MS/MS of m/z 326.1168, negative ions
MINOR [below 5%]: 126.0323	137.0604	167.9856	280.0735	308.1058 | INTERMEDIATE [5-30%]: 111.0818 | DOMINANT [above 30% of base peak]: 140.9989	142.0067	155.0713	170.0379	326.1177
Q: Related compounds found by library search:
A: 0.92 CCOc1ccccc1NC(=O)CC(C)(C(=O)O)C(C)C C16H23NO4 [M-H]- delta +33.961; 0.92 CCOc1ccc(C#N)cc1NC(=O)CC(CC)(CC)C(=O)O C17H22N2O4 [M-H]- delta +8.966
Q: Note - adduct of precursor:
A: [M-H]-
Q: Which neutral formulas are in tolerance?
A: C16H22ClNO4 (+1.0 ppm), C15H22NO5P (+1.6 ppm), C14H18FN3O5 (+3.1 ppm), C10H23ClN5O3P (+4.2 ppm), C9H19ClFN7O3 (+5.8 ppm); 50 CHNOPSFCl formulas within 10 ppm
Q: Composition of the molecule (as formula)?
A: C16H22ClNO4
Q: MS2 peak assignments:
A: 170.0379 C8H9ClNO-, 155.0713 C8H11O3-, 142.0067 C6H5ClNO-
Q: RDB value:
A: 6
Q: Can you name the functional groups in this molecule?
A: carboxylic acid; amide; benzene ring; aryl chloride
Q: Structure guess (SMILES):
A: CCOc1c(Cl)cccc1NC(=O)CC(CC)(CC)C(=O)O
Q: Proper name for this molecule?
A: 3-[(3-chloro-2-ethoxyphenyl)carbamoyl]-2,2-diethylpropanoic acid
Q: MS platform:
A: Bruker timsTOF Pro 2
Q: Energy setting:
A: stepped 20/40/60 eV
Q: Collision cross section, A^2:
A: 173.5
